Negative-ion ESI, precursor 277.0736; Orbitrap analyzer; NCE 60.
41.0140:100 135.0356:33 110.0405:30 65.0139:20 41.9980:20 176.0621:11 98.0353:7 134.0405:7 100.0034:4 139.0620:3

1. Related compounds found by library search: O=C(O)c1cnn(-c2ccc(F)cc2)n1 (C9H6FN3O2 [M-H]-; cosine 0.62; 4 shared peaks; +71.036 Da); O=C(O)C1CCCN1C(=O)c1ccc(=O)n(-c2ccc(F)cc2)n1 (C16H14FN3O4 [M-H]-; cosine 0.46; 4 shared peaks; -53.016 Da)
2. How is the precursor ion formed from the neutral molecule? [M-H]-
3. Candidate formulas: C8H15F4N2O2P (+0.5 ppm), C10H13F3N4S (-1.5 ppm), C12H11FN4O3 (-2.3 ppm), C11H19Cl2F3 (-2.6 ppm), C10H11ClN8 (+4.9 ppm); 19 CHNOPSFCl formulas within 5 ppm
4. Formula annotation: C12H11FN4O3
5. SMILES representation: c1cc(F)ccc1-n1nc(C(=O)NCC(=O)O)nc1C
